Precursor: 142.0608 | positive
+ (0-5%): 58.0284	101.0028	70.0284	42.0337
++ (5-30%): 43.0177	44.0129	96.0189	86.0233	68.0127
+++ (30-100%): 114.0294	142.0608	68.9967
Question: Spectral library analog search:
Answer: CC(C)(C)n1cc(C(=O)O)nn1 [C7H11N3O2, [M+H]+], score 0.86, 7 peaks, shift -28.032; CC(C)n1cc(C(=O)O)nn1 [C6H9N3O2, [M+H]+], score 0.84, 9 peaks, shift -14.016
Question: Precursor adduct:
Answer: [M+H]+
Question: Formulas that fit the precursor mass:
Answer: C5H7N3O2 (-2.1 ppm)
Question: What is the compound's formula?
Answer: C5H7N3O2
Question: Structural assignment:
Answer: CCn1nncc1C(=O)O
Question: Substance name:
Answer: 1-ETHYL-1H-1,2,3-TRIAZOLE-5-CARBOXYLIC ACID
Question: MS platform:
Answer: Orbitrap ID-X
Question: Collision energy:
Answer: NCE 20%
